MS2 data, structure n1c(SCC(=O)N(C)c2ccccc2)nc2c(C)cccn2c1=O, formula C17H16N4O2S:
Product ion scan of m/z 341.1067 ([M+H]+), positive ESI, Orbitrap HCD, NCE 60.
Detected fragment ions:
s > 30 %: m/z 56.0128 [C2H2NO+] / 110.0596 / 146.0709 / 206.0382 [C9H8N3OS+]
m 5–30 %: m/z 85.9690 / 134.0709 [C7H8N3+] / 135.0549 / 160.0502 [C8H6N3O+] / 166.0431 [C7H8N3S+] / 192.0224 [C8H6N3OS+] / 234.0333 [C10H8N3O2S+]
w ≤ 5 %: m/z 178.0610
